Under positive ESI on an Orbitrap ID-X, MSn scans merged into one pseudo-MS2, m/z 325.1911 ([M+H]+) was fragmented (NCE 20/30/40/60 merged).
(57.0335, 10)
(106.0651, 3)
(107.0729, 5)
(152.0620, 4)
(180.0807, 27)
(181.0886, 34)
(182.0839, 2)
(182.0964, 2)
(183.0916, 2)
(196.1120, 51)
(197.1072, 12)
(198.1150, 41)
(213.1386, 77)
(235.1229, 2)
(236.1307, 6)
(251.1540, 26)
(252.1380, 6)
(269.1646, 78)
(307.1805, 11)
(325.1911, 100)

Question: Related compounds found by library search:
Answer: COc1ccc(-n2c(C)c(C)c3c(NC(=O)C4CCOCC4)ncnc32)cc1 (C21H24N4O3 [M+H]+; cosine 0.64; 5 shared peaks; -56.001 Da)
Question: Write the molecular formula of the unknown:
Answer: C20H24N2O2
Question: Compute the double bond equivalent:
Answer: 10
Question: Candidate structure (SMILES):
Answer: CCC(=O)Nc1ccc(-c2ccc(NC(=O)CC)c(C)c2)cc1C
Question: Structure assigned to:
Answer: N-[3,3'-dimethyl-4'-(propionylamino)[1,1'-biphenyl]-4-yl]propanamide
